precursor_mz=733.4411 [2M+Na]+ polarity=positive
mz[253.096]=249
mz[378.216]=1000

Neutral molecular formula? C21H29N3O2. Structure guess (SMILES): C1CC2(CCC2)CCN1C(=O)NC(CN1CCCC1=O)c1ccccc1. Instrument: Bruker timsTOF Pro 2. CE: 60 eV. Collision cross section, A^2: 283.3.
